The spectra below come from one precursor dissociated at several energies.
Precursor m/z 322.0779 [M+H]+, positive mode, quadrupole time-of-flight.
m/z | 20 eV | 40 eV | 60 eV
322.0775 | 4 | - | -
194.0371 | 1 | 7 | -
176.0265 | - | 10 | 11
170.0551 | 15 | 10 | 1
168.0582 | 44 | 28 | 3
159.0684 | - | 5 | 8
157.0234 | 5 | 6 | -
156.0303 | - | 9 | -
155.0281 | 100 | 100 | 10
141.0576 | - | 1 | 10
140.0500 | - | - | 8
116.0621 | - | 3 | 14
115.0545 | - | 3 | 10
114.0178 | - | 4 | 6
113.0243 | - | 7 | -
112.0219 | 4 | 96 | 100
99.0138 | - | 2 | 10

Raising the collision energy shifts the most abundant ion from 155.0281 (C6H7N2OS+) to 112.0219 (C5H6NS+).
For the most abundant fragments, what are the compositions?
176.0265 C10H7ClN+, 168.0582 C9H11ClN+, 155.0281 C6H7N2OS+, 141.0576 C10H7N+, 116.0621 C9H8+, 115.0545 C9H7+, 112.0219 C5H6NS+
What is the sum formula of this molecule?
C15H16ClN3OS
Annotated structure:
O=C(NCCc1nccs1)N1CCc2cc(Cl)ccc2C1
